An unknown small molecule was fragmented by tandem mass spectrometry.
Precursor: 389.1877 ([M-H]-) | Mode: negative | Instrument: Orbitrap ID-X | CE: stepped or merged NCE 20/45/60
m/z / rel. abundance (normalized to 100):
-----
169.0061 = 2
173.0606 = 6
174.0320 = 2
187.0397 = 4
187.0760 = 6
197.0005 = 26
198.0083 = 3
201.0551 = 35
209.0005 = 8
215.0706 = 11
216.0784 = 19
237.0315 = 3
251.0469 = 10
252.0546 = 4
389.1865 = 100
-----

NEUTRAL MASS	390.1962
FORMULA	C23H31ClO3
CLASS	Lipids and lipid-like molecules > Prenol lipids > Sesquiterpenoids
SMILES	CC(C)=CCCC(C)=CCCC(C)=CCc1c(O)c(Cl)c(C)c(C=O)c1O
NAME	Ilicicolin A
